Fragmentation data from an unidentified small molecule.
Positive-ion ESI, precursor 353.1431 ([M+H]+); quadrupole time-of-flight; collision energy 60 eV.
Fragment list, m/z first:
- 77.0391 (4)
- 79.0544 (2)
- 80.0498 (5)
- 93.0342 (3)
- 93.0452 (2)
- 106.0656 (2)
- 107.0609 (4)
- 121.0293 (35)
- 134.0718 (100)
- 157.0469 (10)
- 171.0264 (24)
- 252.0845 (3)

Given [M+H]+, one obtains M = 353.1431 - 1.0073 = 352.1358 Da.
Of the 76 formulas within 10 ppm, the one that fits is C16H18F2N4O3 (+3.2 ppm, RDBE 9).
Can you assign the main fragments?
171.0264 C8H5F2O2+, loss of C8H14N4O
134.0718 C7H8N3+, loss of C9H11F2NO3
107.0609 C6H7N2+, loss of C10H12F2N2O3
80.0498 C5H6N+, loss of C11H13F2N3O3
77.0391 C6H5+, loss of C10H14F2N4O3; phenyl
We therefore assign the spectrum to COCc1nc2n(n1)CC(NC(=O)c1ccc(OC(F)F)cc1)CC2, a compound of formula C16H18F2N4O3.
